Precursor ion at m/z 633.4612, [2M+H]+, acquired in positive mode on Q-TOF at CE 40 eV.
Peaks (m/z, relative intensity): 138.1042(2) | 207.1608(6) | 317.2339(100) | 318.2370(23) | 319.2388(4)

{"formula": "C18H28N4O", "smiles": "C1CCCCc2nnc(C3CCCN3C(=O)C3CCCCC3)n21"}
